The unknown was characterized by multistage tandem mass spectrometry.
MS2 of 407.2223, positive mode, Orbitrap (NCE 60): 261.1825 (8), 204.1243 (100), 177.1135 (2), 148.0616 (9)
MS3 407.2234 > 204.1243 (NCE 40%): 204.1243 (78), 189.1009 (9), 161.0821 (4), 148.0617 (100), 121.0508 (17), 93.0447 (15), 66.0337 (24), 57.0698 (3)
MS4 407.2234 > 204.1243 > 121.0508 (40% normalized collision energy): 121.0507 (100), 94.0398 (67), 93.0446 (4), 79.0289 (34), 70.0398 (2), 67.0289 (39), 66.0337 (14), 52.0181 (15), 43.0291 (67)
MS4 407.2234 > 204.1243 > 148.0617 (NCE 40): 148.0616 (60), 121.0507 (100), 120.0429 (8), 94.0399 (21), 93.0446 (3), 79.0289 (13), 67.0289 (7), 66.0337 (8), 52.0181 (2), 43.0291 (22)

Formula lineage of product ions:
C19H31N6O2S+ -(C9H17NO2S)-> C10H14N5+ -(C5H9N)-> C5H5N4+
C19H31N6O2S+ -(C9H17NO2S)-> C10H14N5+ -(C4H8)-> C6H6N5+
Adduct	[M+H]+
Formula	C19H30N6O2S
Smiles	CN(C1CN(c2ccc3nnc(C(C)(C)C)n3n2)C1)S(=O)(=O)C1CCCCC1
